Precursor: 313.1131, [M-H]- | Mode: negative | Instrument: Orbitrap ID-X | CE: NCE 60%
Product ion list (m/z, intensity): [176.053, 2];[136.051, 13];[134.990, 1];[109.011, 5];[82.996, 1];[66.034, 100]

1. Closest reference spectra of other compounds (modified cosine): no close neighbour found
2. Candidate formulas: C16H18N4OS (+0.8 ppm), C12H23FO6S (+1.4 ppm), C11H22O10 (-2.9 ppm), C14H25Cl2FO2 (-3.8 ppm); 22 CHNOPSFCl formulas within 5 ppm
3. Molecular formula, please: C16H18N4OS
4. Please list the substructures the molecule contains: amide; thiophene; pyrazole
5. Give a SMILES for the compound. c1ccn(C(CC(=O)Nc2c(C)n[nH]c2C)c2ccsc2)c1
6. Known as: EiM08-39301
